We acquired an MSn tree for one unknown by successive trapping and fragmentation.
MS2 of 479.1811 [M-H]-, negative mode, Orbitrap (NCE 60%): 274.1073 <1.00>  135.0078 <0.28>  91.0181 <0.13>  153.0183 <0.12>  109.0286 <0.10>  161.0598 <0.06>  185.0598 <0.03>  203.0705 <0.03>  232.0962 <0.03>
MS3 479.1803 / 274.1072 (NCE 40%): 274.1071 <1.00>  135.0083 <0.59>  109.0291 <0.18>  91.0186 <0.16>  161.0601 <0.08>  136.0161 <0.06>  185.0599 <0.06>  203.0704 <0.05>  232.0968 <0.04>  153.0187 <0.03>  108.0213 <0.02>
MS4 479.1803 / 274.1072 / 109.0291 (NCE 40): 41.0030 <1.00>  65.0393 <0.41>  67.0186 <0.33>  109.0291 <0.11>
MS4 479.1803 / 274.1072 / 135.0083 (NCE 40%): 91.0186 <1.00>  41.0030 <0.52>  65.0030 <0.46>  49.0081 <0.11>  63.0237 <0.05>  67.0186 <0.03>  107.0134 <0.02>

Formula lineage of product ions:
C26H27N2O7-, minus C11H11NO3 gives C15H16NO4-, minus C9H11NO2 gives C6H5O2-
C26H27N2O7-, minus C11H11NO3 gives C15H16NO4-, minus C8H13NO gives C7H3O3-
Question: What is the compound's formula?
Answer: C26H28N2O7
Question: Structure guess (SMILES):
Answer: CC(=O)N1CCC2(CC1)CC(=O)c1ccc(OCC(=O)NC(Cc3ccccc3)C(=O)O)cc1O2
